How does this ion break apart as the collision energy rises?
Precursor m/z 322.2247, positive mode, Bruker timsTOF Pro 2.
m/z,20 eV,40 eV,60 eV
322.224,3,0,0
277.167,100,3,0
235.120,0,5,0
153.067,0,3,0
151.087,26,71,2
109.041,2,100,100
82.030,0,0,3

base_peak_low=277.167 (C14H21N4O2+); base_peak_high=109.041 (C5H5N2O+)
Q: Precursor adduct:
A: [M+H]+
Q: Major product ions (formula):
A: 277.167 C14H21N4O2+; 151.087 C8H11N2O+; 109.041 C5H5N2O+
Q: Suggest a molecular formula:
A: C16H27N5O2
Q: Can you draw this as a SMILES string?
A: Cc1c(C(=O)N2CCCC(NC(=O)N(C)C)C2)cnn1C(C)C
